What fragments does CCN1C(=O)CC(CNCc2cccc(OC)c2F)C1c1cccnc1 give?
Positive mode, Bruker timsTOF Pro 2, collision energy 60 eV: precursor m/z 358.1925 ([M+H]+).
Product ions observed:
77.039 10 C6H5+
83.029 14 C5H4F+
91.055 14
95.028 2 C6H4F+
96.037 21 C6H5F+
105.034 7 C7H5O+
109.045 51 C7H6F+
117.057 4 C8H7N+
118.065 8 C8H8N+
123.025 3 C7H4FO+
124.032 10
139.056 100 C8H8FO+
CCS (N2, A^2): 181.1
